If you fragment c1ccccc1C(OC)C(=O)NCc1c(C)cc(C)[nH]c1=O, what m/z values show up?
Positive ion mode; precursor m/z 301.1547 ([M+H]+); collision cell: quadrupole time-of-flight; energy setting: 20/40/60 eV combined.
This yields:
|| m/z || 相対強度 ||
|| 301.1560 || 3 ||
|| 240.1027 || 11 ||
|| 212.1081 || 19 ||
|| 136.0770 || 100 ||
|| 124.0770 || 4 ||
|| 108.0817 || 15 ||
|| 106.0660 || 5 ||
|| 93.0584 || 9 ||
